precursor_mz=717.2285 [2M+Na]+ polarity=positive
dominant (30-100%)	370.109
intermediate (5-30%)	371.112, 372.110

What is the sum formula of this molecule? C18H21NO4S. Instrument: Bruker timsTOF Pro 2. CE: 20 eV. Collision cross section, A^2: 264.3.
